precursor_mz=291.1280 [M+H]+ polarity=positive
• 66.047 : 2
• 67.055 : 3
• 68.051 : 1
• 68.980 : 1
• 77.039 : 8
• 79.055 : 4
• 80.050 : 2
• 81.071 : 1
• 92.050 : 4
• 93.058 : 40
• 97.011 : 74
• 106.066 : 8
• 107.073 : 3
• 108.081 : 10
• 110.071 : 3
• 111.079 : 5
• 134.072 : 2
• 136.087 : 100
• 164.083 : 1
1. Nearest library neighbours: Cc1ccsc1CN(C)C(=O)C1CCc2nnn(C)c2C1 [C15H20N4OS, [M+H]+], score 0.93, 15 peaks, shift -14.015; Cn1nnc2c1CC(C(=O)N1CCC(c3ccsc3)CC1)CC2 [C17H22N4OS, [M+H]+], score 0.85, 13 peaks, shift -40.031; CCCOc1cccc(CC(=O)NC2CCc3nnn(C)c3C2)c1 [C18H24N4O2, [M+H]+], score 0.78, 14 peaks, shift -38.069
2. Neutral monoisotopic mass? 290.1201
3. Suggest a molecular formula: C14H18N4OS
4. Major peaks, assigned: 136.087 C7H10N3+; 111.079 C7H11O+; 110.071 C5H8N3+; 108.081 C7H10N+; 106.066 C7H8N+; 97.011 C5H5S+; 93.058 C6H7N+; 92.050 C6H6N+
5. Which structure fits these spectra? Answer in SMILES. CN(Cc1ccsc1)C(=O)C1CCc2nnn(C)c2C1
6. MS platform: Bruker timsTOF Pro 2
7. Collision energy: 60 eV
8. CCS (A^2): 167.1
